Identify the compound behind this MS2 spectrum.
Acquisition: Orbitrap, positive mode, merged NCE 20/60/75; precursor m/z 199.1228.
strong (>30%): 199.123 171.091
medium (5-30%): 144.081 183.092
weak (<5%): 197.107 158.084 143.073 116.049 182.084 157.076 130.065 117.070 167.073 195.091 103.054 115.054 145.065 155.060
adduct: [M+H]+
neutral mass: 198.1157
precursor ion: C13H15N2+
fragments: 183.092 C12H11N2+; 171.091 C11H11N2+; 158.084 C10H10N2+; 143.073 C10H9N+
neutral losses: C2H4 (ethylene) to 171.091
formula: C13H14N2
rdbe: 8
class: Benzoquinolines
groups: aniline nitrogen; benzene ring; pyridine
smiles: C1CCCc2c1nc1ccccc1c2N
name: Tacrine
